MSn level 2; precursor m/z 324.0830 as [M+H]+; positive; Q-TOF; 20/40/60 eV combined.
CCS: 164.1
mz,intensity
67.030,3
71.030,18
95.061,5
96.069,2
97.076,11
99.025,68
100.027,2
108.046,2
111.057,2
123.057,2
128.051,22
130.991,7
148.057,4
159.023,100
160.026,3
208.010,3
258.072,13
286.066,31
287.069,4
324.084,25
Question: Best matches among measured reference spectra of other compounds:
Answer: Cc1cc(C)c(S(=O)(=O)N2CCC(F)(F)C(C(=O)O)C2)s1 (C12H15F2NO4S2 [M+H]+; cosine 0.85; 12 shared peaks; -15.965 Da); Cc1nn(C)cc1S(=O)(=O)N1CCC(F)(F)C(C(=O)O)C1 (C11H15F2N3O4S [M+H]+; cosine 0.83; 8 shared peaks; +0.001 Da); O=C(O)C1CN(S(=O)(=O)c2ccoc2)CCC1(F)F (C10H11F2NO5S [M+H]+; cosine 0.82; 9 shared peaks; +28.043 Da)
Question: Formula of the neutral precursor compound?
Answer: C11H15F2N3O4S
Question: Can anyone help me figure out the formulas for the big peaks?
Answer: 128.051 C6H7FNO+, 99.025 C5H4FO+, 71.030 C4H4F+
Question: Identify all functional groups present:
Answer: carboxylic acid, sulfonamide, piperidine, pyrazole
Question: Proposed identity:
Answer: 1-[(1-ethyl-1H-pyrazol-4-yl)sulfonyl]-4,4-difluoropiperidine-3-carboxylic acid
Question: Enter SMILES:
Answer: CCn1cc(S(=O)(=O)N2CCC(F)(F)C(C(=O)O)C2)cn1
